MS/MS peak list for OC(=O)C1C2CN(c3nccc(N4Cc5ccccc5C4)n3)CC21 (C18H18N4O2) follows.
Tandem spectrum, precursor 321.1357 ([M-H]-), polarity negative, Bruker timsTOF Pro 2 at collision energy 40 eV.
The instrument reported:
(116.0501, 1.00)
(160.0866, 0.34)
(275.1304, 0.26)
(167.0606, 0.24)
(248.1204, 0.12)
(140.0515, 0.12)
(277.1453, 0.10)
(92.0256, 0.09)
(193.0766, 0.07)
(65.0146, 0.07)
(208.0874, 0.07)
(221.1070, 0.06)
(250.1341, 0.06)
(321.1358, 0.06)
(191.0623, 0.06)
(117.0468, 0.05)
